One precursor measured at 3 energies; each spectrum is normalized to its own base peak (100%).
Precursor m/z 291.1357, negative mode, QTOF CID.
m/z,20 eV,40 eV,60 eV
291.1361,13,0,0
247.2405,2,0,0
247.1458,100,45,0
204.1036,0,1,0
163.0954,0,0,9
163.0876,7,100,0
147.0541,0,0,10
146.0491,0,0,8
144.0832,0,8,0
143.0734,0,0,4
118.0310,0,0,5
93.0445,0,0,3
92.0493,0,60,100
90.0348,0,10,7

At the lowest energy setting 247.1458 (C14H19N2O2-) is the base peak; at the highest, 92.0493 (C6H6N-) is.
1. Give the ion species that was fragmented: [M-H]-
2. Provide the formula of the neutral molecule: C15H20N2O4
3. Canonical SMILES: CCN(CC1CCCO1)C(=O)c1ccc(C(=O)O)c(C)n1
